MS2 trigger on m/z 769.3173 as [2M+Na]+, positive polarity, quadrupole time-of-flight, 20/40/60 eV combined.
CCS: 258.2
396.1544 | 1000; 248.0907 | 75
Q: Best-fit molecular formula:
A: C19H23N3O5
